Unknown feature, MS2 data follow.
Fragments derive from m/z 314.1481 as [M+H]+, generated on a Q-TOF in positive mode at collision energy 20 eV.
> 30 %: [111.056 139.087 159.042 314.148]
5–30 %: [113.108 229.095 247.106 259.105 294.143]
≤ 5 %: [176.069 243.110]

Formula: C15H18F3N3O. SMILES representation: CCN(CC(C)C#N)C(=O)NC(c1ccccc1)C(F)(F)F.
